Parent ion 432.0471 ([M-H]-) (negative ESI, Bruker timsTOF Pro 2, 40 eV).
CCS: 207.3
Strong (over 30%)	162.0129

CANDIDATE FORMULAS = C25H11F4NS (-1.1 ppm), C19H17Cl2N5OS (+3.0 ppm), C10H20F4N3O5PS2 (+5.9 ppm); 300 CHNOPSFCl formulas within 10 ppm
FORMULA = C19H17Cl2N5OS
SMILES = O=C(NC1CCCN(c2ccc(Cl)cc2Cl)C1)c1cnc(-c2ncccn2)s1
